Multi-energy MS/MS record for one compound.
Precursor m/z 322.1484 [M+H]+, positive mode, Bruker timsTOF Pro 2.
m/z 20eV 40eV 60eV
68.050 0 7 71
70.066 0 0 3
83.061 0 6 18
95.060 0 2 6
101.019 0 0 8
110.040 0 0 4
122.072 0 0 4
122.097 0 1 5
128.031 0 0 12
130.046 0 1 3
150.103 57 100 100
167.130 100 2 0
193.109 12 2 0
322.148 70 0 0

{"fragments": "193.109 C9H13N4O+; 150.103 C8H12N3+; 128.031 C6H4F2N+; 83.061 C4H7N2+; 68.050 C4H6N+", "formula": "C15H17F2N5O", "smiles": "CCc1nc2n(n1)CCCC2NC(=O)Nc1cccc(F)c1F"}
